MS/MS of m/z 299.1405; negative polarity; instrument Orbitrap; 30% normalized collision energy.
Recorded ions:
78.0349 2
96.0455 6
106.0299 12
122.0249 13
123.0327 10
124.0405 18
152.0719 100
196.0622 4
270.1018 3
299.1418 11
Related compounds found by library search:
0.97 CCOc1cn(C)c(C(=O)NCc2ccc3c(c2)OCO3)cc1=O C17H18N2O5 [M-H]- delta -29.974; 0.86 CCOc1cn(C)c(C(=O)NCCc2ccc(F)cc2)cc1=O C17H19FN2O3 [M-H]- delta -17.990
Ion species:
[M-H]-
Which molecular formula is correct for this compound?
C17H20N2O3
Formula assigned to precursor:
C17H19N2O3-
Proposed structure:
c1(CC)ccccc1NC(=O)c1cc(=O)c(OCC)cn1C
